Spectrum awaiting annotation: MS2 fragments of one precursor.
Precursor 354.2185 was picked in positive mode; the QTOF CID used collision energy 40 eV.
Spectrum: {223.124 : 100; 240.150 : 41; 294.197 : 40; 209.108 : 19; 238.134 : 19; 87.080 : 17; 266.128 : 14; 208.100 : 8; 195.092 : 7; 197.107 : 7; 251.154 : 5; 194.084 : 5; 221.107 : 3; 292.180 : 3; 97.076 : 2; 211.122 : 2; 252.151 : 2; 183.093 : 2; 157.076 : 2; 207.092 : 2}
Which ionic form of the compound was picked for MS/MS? [M+H]+. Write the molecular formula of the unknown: C21H27N3O2. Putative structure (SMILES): CCCC(OC)C(=O)N1CCC(c2nccc(-c3ccccc3)n2)CC1. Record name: 2-methoxy-1-[4-(4-phenylpyrimidin-2-yl)piperidin-1-yl]pentan-1-one.
